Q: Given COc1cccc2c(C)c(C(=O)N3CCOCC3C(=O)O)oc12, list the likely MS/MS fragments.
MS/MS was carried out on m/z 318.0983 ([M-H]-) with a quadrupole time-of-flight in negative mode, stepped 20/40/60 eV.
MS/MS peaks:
mz = [161.0607, 205.0506, 133.0656, 318.0985, 117.0341, 118.0409]
h = [100, 79, 53, 11, 10, 5]
assignment = ["C10H9O2-", "", "C9H9O-", "C16H16NO6-", "C8H5O-", "C8H6O-"]
CCS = 173.6
